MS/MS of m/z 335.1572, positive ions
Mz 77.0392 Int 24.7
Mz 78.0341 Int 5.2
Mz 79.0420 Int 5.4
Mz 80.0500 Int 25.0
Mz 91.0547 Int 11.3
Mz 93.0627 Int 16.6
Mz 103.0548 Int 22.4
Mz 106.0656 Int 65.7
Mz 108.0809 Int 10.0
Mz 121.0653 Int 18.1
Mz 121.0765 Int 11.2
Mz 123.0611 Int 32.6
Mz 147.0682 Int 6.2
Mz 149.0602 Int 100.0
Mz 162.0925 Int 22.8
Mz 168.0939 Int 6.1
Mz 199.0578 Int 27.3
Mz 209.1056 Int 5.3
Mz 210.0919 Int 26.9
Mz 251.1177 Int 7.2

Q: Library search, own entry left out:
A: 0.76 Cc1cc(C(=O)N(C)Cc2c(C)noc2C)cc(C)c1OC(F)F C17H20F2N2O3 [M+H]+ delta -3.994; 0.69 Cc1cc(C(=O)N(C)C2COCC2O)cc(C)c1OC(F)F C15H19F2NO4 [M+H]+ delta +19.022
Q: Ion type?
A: [M+H]+
Q: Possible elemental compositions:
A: C9H23FN4O8 (-0.2 ppm), C18H20F2N2O2 (+1.9 ppm), C8H18F4N8O2 (+3.1 ppm), C15H27ClN2O2S (+5.2 ppm), C9H22N10S2 (+8.7 ppm); 51 CHNOPSFCl formulas within 10 ppm
Q: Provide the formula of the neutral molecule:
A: C18H20F2N2O2
Q: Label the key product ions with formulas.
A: 199.0578 C10H9F2O2+; 149.0602 C9H9O2+; 106.0656 C7H8N+; 103.0548 C8H7+; 80.0500 C5H6N+
Q: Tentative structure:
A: Cc1cc(C(=O)N(C)C(C)c2cccnc2)cc(C)c1OC(F)F
Q: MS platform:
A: Bruker timsTOF Pro 2
Q: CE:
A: 60 eV
Q: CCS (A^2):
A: 185.4
